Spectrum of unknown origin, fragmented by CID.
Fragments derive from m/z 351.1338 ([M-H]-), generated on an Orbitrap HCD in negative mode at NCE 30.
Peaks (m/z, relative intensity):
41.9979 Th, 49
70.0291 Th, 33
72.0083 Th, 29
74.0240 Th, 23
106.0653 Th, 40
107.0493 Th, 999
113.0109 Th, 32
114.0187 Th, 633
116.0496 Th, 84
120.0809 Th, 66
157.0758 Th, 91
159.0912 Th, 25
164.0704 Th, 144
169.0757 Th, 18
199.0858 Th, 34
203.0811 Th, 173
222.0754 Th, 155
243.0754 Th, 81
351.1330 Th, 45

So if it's [M-H]-, the molecule itself is 351.1338 + 1.0073 = 352.1411 Da.
Candidates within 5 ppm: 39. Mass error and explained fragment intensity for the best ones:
C14H21N6O3P -0.6 ppm, 94%
C10H18F2N8O4 -2.4 ppm, 97%
C20H20N2O4 -3.5 ppm, 100%
C11H22FN6O4P -3.8 ppm, 96%
Scoring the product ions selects C20H20N2O4 (mass error -3.5 ppm, RDBE 12).
Formulas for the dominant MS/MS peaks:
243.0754 C13H11N2O3-, loss of C7H8O
222.0754 C11H12NO4-, loss of C9H7N
203.0811 C11H11N2O2-, loss of C9H8O2
164.0704 C9H10NO2-, loss of C11H9NO2
157.0758 C10H9N2-, loss of C10H10O4
120.0809 C8H10N-, loss of C12H9NO4
116.0496 C8H6N-, loss of C12H13NO4
114.0187 C4H4NO3-, loss of C16H15NO
107.0493 C7H7O-, loss of C13H12N2O3
Putative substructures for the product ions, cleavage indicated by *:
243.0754 *CC(=O)NC(Cc1c[nH]c2ccccc12)C(=O)O
222.0754 *C(NC(=O)COc1ccccc1C)C(=O)O
203.0811 *NC(Cc1c[nH]c2ccccc12)C(=O)O
164.0704 *NC(=O)COc1ccccc1C
Class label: Organic acids and derivatives > Carboxylic acids and derivatives > Amino acids, peptides, and analogues
Candidate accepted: Cc1ccccc1OCC(=O)NC(Cc1c[nH]c2ccccc12)C(=O)O, C20H20N2O4.
